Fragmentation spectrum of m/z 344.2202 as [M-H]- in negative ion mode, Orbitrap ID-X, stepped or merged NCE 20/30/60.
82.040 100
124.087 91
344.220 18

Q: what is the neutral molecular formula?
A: C17H27N7O
Q: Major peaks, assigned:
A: 124.087 C6H10N3-; 82.040 C3H4N3-
Q: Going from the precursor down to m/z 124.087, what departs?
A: C11H16N4O
Q: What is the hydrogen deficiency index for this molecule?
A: 8
Q: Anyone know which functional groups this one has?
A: urea, piperidine, pyrazole
Q: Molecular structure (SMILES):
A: CCCn1nccc1NC(=O)NC1CCCN(c2cc(C)nn2C)C1
